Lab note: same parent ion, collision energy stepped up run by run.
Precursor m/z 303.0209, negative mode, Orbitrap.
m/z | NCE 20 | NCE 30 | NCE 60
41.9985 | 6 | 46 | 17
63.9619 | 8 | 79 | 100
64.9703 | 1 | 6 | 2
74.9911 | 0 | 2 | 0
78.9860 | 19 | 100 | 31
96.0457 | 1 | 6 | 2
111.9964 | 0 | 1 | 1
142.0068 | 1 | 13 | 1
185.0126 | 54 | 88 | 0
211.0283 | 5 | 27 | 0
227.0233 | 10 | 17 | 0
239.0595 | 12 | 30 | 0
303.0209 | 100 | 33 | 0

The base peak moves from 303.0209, C11H12ClN2O4S-, at the lowest energy to 63.9619, O2S-, at the highest.
Precursor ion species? [M-H]-. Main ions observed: 239.0595 C11H12ClN2O2-; 211.0283 C9H8ClN2O2-; 185.0126 C7H6ClN2O2-; 142.0068 C6H5ClNO-; 78.9860 CH3O2S-; 63.9619 O2S-; 41.9985 CNO-. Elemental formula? C11H13ClN2O4S. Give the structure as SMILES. COc1ncc(C(=O)NC2CCS(=O)(=O)C2)cc1Cl. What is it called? 5-chloro-N-(1,1-dioxo-1lambda6-thiolan-3-yl)-6-methoxypyridine-3-carboxamide.
